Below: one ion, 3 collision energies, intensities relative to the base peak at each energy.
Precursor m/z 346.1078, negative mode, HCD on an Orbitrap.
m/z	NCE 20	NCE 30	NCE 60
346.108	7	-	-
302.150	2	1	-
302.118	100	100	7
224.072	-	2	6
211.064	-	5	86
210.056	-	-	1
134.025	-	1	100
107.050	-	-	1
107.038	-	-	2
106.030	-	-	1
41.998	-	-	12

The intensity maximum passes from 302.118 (C20H16NO2-) at low energy to 134.025 (C7H4NO2-) at high energy.
{"adduct": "[M-H]-", "fragments": "302.118 C20H16NO2-; 211.064 C13H9NO2-; 134.025 C7H4NO2-; 41.998 CNO-", "formula": "C21H17NO4", "smiles": "Cc1ccc(Oc2ccc(NC(=O)c3ccccc3C(=O)O)cc2)cc1"}
